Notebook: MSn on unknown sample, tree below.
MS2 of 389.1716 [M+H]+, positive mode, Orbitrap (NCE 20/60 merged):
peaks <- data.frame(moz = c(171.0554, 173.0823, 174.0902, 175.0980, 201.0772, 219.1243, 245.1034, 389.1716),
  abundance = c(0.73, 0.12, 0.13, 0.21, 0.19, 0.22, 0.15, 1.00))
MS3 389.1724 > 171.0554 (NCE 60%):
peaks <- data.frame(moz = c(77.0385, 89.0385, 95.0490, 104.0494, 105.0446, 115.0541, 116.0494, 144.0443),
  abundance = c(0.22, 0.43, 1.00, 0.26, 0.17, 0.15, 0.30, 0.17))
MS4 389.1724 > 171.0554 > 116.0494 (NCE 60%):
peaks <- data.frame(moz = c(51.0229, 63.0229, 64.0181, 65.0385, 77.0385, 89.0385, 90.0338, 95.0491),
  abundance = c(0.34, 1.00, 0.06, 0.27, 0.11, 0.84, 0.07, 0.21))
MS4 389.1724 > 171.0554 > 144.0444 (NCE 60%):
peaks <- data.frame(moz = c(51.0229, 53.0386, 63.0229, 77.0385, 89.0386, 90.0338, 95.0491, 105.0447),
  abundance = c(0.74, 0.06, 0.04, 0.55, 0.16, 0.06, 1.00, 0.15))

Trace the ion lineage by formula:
C21H21N6O2+ -(C11H14N4O)-> C10H7N2O+ -(C2HNO)-> C8H6N+
C21H21N6O2+ -(C11H14N4O)-> C10H7N2O+ -(CHN)-> C9H6NO+
Formula: C21H20N6O2
Smiles: O=C(Nc1ccc2nc(N3CCOCC3)[nH]c2c1)c1cn[nH]c1-c1ccccc1
Name: N-[2-(morpholin-4-yl)-1H-1,3-benzodiazol-5-yl]-3-phenyl-1H-pyrazole-4-carboxamide
